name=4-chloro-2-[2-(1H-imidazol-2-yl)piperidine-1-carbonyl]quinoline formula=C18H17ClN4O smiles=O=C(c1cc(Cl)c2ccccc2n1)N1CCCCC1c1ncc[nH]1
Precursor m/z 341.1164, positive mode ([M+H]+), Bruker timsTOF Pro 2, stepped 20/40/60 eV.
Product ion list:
strong (>30%): 162.012 341.117
medium (5-30%): 135.093 178.099 272.059
weak (<5%): 81.046 107.061 119.061 126.035 127.043 164.027 180.022 190.006 258.044 273.081 323.107
